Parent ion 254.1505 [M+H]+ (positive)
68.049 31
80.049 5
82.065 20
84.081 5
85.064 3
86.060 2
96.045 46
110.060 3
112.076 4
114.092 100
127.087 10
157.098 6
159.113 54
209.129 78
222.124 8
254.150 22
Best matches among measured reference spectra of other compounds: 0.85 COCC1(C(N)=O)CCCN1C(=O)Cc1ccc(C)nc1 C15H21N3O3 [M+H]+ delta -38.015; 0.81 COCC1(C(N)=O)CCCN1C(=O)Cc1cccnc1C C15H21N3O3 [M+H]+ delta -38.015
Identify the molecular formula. C12H19N3O3
Ion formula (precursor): C12H20N3O3+
Major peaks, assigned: 222.124 C11H16N3O2+, 209.129 C11H17N2O2+, 159.113 C7H15N2O2+, 127.087 C6H11N2O+, 114.092 C6H12NO+, 96.045 C5H6NO+, 82.065 C5H8N+, 68.049 C4H6N+
Identify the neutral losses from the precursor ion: CH4O (methanol) to 222.124; CH3NO (formamide (or NH3 + CO)) to 209.129
Rings/DBs: 5
Substructures: amide, methoxy, tertiary amine, pyrrolidine
Name: 2-(methoxymethyl)-1-[(3-methyl-1,2-oxazol-4-yl)methyl]pyrrolidine-2-carboxamide
Output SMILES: C1(COC)(C(N)=O)CCCN1Cc1conc1C
MS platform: Bruker timsTOF Pro 2
Energy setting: stepped 20/40/60 eV
CCS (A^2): 154.8
